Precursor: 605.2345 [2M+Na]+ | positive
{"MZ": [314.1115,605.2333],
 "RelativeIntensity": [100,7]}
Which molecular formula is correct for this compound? C14H17N3O4. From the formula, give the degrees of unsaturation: 8. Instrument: Bruker timsTOF Pro 2. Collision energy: 20 eV. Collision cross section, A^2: 257.7.
